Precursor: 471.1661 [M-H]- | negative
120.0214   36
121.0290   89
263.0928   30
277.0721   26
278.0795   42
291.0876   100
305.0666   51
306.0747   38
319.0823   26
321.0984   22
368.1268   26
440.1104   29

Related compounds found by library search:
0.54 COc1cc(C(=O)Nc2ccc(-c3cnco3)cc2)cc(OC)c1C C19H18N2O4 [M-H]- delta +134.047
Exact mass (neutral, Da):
472.1747
Which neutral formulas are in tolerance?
C26H24N4O5 (-2.7 ppm), C19H37O7PS2 (+3.3 ppm), C18H26ClFN8O4 (-3.3 ppm), C23H33FO5S2 (-4.2 ppm); 152 CHNOPSFCl formulas within 5 ppm
Suggest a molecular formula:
C26H24N4O5
Which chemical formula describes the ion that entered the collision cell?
C26H23N4O5-
What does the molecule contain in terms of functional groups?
ester; amide; methoxy; benzene ring; pyrimidine
Which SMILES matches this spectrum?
CNc1nc(-c2cccc(NC(=O)c3ccc(C(=O)OC)cc3)c2)c2cc(OC)c(OC)cc2n1
What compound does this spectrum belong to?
Lotamilast
MS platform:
Orbitrap ID-X
CE:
NCE 60
